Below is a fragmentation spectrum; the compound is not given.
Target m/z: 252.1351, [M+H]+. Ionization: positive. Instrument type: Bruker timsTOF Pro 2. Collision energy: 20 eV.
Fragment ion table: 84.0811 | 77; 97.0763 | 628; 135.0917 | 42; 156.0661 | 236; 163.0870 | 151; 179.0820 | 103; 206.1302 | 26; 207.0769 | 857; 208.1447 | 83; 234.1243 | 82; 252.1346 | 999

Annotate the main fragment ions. 207.0769 C10H11N2O3+, 156.0661 C7H10NO3+, 97.0763 C5H9N2+
Suggest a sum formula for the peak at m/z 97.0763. C5H9N2+
Provide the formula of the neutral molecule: C12H17N3O3
Functional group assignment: carboxylic acid, lactam, imidazole
Write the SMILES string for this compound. CCN1C(=O)CC(C(=O)O)C1c1nccn1CC
Name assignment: rac-(2R,3R)-1-ethyl-2-(1-ethyl-1H-imidazol-2-yl)-5-oxopyrrolidine-3-carboxylic acid
